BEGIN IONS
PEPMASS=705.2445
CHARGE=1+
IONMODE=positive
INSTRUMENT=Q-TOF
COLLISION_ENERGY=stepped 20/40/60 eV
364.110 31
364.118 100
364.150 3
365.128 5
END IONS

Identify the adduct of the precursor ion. [2M+Na]+. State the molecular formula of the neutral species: C19H19NO5.
